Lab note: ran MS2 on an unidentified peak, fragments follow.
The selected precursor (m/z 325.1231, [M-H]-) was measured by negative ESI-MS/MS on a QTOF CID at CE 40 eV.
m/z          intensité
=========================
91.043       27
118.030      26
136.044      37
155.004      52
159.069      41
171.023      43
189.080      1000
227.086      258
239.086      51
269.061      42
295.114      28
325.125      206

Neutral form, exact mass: 326.1300. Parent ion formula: C15H21N2O4S-. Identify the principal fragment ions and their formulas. 269.061 C11H13N2O4S-, 239.086 C11H15N2O2S-, 227.086 C10H15N2O2S-, 189.080 C11H11NO2-, 171.023 C6H7N2O2S-, 159.069 C10H9NO-, 155.004 C6H5NO2S-, 136.044 C4H10NO2S-. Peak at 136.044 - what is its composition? C4H10NO2S-. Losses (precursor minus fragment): C4H8 (butene) to 269.061. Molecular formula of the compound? C15H22N2O4S. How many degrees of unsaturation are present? 6. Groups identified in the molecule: amide; sulfonamide; benzene ring. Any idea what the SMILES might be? c1c(NC(=O)C2CCOC2)cccc1S(=O)(=O)NC(C)(C)C. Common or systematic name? N-[3-(tert-butylsulfamoyl)phenyl]oxolane-3-carboxamide.
